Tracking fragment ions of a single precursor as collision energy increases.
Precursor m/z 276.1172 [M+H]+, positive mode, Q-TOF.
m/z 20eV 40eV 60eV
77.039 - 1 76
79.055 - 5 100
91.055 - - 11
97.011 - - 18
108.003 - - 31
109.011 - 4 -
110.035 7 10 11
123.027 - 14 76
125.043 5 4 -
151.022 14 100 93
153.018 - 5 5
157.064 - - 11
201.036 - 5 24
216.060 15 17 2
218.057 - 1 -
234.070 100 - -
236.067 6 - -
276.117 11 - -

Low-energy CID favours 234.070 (C11H12N3OS+), whereas high-energy CID favours 79.055 (C6H7+).
fragments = 234.070 C11H12N3OS+; 216.060 C11H10N3S+; 151.022 C8H7OS+; 123.027 C7H7S+; 110.035 C4H4N3O+; 108.003 C6H4S+; 79.055 C6H7+; 77.039 C6H5+
formula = C14H17N3OS
smiles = CSc1ccc(C(=O)Nc2ccnn2C(C)C)cc1
